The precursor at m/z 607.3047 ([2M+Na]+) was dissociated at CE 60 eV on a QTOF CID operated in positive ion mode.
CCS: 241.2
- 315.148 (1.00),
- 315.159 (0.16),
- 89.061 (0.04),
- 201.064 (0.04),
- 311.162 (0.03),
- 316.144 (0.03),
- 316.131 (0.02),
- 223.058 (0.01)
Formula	C19H20N2O
Fragments	315.148 C19H20N2NaO+
Rdbe	11
